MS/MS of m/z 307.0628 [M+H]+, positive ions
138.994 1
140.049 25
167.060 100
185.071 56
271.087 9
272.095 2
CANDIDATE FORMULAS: C18H11ClN2O (-1.5 ppm), C8H20ClN2O4PS (-4.8 ppm), C11H7F5N4O (+5.0 ppm); 35 CHNOPSFCl formulas within 5 ppm
FORMULA: C18H11ClN2O
NEUTRAL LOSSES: ClH (hydrogen chloride) to 271.087
GROUPS: ketone, benzene ring, pyridine, indole, aryl chloride
SMILES: Clc1ccccc1C(=O)c1nccc2c1[nH]c1ccccc12
INSTRUMENT: Orbitrap ID-X
COLLISION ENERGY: NCE 60
